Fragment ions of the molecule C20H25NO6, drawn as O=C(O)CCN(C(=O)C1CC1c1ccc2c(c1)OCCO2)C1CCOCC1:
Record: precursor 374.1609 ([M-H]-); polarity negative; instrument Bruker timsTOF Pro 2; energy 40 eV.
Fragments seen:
{"mzs": [303.153, 302.140, 218.085, 147.046, 129.035], "intensities": [5, 100, 6, 24, 9], "ann": ["", "C17H20NO4-", "C12H12NO3-", "C9H7O2-", "C9H5O-"]}
Collision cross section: 205.9
